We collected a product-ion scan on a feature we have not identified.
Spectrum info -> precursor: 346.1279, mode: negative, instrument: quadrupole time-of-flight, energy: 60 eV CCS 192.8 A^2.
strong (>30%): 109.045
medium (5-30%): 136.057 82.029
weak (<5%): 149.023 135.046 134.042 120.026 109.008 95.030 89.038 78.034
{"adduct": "[M-H]-", "formula": "C19H19F2NO3", "smiles": "Fc1ccc(C(C(=O)O)N2CCC(O)(Cc3ccc(F)cc3)C2)cc1"}
